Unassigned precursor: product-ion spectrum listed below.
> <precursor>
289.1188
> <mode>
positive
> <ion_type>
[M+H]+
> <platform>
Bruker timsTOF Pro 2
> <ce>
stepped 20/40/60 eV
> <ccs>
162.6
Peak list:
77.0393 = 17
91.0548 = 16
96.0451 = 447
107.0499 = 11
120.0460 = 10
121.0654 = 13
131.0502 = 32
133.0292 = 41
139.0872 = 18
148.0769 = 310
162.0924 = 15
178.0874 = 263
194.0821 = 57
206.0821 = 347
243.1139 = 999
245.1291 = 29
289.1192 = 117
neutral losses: CH2O2 (formic acid (or H2O + CO)) to 243.1139
formula: C15H16N2O4
groups: carboxylic acid; tertiary amine; benzene ring
smiles: Cc1cnc(CN2CCOc3ccccc3C2C(=O)O)o1
name: 4-[(5-methyl-1,3-oxazol-2-yl)methyl]-2,3,4,5-tetrahydro-1,4-benzoxazepine-5-carboxylic acid
